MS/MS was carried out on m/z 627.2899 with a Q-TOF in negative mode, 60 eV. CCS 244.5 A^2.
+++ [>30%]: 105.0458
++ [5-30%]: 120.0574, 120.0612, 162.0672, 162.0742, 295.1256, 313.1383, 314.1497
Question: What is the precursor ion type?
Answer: [2M-H]-
Question: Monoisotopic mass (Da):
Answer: 314.1491
Question: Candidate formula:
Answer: C15H18N6O2
Question: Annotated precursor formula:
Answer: C30H35N12O4-
Question: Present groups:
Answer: amide, nitrile
Question: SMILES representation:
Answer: CN(CC1OCCC1c1ncn[nH]1)C(=O)c1ccc(C#N)n1C
